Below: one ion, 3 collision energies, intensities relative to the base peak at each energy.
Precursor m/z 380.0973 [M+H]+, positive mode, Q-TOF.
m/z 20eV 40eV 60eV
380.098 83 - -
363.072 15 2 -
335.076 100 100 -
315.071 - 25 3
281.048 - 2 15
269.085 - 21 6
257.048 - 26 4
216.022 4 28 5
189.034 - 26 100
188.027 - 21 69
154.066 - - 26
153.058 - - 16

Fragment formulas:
363.072 C18H14ClF2N2O2+; 335.076 C17H14ClF2N2O+
Molecular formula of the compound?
C18H16ClF2N3O2
Give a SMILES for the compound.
NC(=O)C1(NC(=O)c2cncc(-c3ccc(Cl)cc3)c2)CC(C(F)F)C1
